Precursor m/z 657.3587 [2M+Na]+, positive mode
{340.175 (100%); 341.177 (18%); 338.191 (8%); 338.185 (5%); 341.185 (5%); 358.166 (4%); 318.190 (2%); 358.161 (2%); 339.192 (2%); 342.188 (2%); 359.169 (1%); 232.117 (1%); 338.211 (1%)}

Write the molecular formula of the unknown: C16H23N5O2
Fragmentation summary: 340.175 C16H23N5NaO2+
Anyone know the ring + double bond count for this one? 8
Enter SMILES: c1(C2CCCCC2)cc(-c2nc(C(C)(C)NC(C)=O)no2)[nH]n1
Instrument: Bruker timsTOF Pro 2
Energy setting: 20 eV
Collision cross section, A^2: 262.3
